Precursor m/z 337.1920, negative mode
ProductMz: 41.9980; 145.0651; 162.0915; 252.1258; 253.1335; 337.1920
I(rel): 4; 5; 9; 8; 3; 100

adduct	[M-H]-
neutral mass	338.1994
formula	C21H26N2O2
precursor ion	C21H25N2O2-
diagnostic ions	41.9980 = cyanate
rdbe	10
smiles	c1(C(NC(=O)CCc2ccccc2C)C2CCOCC2)cccnc1
instrument	Orbitrap ID-X
collision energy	NCE 20/45/60 merged
